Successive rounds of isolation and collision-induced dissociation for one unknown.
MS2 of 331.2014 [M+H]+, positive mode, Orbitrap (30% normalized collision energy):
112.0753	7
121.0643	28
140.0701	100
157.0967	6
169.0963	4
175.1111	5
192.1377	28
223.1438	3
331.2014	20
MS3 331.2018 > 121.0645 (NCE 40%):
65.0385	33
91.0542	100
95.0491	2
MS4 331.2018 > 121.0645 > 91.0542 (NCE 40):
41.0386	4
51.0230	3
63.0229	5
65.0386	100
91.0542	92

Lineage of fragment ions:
C19H27N2O3+ -(C11H18N2O2)-> C8H9O+ -(CH2O)-> C7H7+
FORMULA	C19H26N2O3
SMILES	C1CCN(C(=O)C2CCN(C)C(=O)C2)C1Cc1ccccc1OC
